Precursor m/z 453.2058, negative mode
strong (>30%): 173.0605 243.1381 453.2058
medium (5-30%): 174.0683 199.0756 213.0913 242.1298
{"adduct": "[M-H]-", "neutral_mass": "454.2144", "candidate_formulas": "C19H31F4N4O2P (+2.2 ppm), C30H30O4 (-2.9 ppm), C13H34ClF2N8O3P (-3.8 ppm), C15H31F5N6O2S (-4.1 ppm); 86 CHNOPSFCl formulas within 5 ppm", "formula": "C30H30O4", "precursor_ion": "C30H29O4-", "class": "Biphenyls and derivatives", "smiles": "C(Oc1cc2c(c(C)c1C)C(=O)C(C1CCCC1)C2)c1cccc(-c2ccc(C(=O)O)cc2)c1", "name": "Biphenylindanone A", "instrument": "Orbitrap ID-X, MSn scans merged into one pseudo-MS2", "collision_energy": "stepped or merged NCE 20/40/45/60"}
